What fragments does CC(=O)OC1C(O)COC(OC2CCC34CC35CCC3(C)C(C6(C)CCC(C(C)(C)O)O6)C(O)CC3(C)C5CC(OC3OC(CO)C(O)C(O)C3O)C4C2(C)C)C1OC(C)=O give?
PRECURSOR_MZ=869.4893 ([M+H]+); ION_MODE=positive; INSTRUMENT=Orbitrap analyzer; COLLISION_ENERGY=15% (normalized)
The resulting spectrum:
strong (>30%): 143.107 [C8H15O2+] 157.049 [C7H9O4+] 217.071 [C9H13O6+]
medium (5-30%): 97.028 [C5H5O2+] 125.096 [C8H13O+]
weak (<5%): 107.085 [C8H11+] 115.039 [C5H7O3+] 141.127 [C9H17O+]
